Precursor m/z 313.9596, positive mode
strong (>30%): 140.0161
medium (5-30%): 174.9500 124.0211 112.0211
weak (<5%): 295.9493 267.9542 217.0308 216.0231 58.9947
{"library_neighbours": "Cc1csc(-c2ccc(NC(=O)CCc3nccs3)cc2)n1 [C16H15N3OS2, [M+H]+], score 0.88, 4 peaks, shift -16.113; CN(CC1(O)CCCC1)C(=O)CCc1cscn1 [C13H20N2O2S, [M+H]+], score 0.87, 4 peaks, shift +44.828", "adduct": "[M+H]+", "neutral_mass": "312.9521", "formula": "C10H8BrN3O2S", "fragments": "174.9500 C4H4BrN2O+; 140.0161 C6H6NOS+; 112.0211 C5H6NS+", "smiles": "Brc1cnc(OC2(c3nccs3)COC2)nc1", "instrument": "Orbitrap ID-X", "collision_energy": "NCE 30"}
